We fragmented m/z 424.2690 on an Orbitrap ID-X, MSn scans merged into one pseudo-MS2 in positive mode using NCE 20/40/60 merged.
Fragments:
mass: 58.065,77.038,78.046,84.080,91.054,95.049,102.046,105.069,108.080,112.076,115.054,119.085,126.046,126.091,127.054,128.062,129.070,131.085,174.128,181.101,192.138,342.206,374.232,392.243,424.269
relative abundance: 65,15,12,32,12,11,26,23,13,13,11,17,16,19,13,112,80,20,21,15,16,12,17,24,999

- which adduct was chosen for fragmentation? [M+H]+
- Mass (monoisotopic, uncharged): 423.2621
- Are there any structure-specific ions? 84.080 = tetrahydropyridinium (piperidine type)
- Formula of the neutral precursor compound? C23H37NO6
- Degree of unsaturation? 6
- State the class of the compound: Lipids and lipid-like molecules > Prenol lipids
- Structural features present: alcohol, methoxy, tertiary amine, piperidine
- Compound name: Lappaconine
- In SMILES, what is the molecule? CCN1CC2(O)CCC(OC)C34C1C(CC23)C1(O)CC(OC)C2CC4C1(O)C2OC
- Known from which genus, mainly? Aconitum
